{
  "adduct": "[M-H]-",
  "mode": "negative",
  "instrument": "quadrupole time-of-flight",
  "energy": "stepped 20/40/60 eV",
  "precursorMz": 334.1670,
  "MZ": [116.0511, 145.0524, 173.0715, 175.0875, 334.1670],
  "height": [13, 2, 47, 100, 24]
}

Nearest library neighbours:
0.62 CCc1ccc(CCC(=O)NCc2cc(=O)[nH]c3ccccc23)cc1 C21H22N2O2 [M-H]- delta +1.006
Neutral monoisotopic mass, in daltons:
335.1746
Candidate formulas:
C19H21N5O (-1.0 ppm), C11H22FN7O4 (+7.6 ppm), C14H27FN3O3P (-9.3 ppm); 26 CHNOPSFCl formulas within 10 ppm
Formula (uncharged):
C19H21N5O
Proposed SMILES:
c1(CNc2ccc(C)cc2C(=O)NC)nnc(-c2ccccc2)n1C
What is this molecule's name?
N,5-dimethyl-2-{[(4-methyl-5-phenyl-4H-1,2,4-triazol-3-yl)methyl]amino}benzamide
